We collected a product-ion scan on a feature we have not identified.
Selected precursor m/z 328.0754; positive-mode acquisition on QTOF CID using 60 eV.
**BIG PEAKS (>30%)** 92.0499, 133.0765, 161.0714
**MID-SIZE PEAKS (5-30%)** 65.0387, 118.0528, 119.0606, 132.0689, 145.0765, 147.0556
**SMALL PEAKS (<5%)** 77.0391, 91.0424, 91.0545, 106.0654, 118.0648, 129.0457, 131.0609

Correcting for [M+H]+, the parent compound comes out at 328.0754 - 1.0073 = 327.0681 Da.
Formula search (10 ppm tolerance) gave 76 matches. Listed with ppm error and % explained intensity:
C14H7F2N7O +0.3 ppm, 100%
C9H13N9OS2 -1.0 ppm, 100%
C16H13N3O3S +1.1 ppm, 100%
C9H7F6N7 +4.3 ppm, 100%
The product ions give C16H13N3O3S and C9H7F6N7 the same support; formula: C16H13N3O3S (+1.1 ppm, RDBE 12).
Key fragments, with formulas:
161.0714 C9H9N2O+, loss of C7H5NO2S
145.0765 C9H9N2+, loss of C7H5NO3S
133.0765 C8H9N2+, loss of C8H5NO3S
119.0606 C7H7N2+, loss of C9H7NO3S
92.0499 C6H6N+, loss of C10H8N2O3S
For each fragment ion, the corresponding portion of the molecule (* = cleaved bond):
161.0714 *N1CC(=O)N(C)c2ccccc21
Annotated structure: 3-[(4-methyl-3-oxo-1,2,3,4-tetrahydroquinoxalin-1-yl)sulfonyl]benzonitrile (C16H13N3O3S), CN1C(=O)CN(S(=O)(=O)c2cccc(C#N)c2)c2ccccc21
